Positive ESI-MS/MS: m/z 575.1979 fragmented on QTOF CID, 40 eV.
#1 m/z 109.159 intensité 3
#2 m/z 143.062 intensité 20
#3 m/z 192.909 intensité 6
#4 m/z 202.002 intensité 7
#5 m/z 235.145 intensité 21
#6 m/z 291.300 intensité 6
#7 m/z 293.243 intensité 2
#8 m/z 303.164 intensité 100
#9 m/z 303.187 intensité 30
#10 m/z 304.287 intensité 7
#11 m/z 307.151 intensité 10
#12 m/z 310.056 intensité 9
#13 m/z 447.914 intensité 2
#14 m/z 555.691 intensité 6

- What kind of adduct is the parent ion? [2M+Na]+
- Monoisotopic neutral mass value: 276.1045
- Elemental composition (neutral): C13H16N4OS
- Any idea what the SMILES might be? c1(C)cnc(C(C)NC(=O)Nc2cnccc2C)s1
